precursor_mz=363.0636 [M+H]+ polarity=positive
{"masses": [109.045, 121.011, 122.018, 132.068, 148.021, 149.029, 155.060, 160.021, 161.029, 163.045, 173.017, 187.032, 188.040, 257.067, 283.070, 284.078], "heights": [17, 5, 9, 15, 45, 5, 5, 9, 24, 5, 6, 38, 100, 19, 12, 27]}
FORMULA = C17H15FN2O2S2
FRAGMENTS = 284.078 C16H13FN2S+, 188.040 C10H8N2S+, 187.032 C10H7N2S+
SMILES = CS(=O)(=O)Nc1ccc(-c2csc(Cc3ccc(F)cc3)n2)cc1
INSTRUMENT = Orbitrap ID-X
COLLISION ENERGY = 60% (normalized)
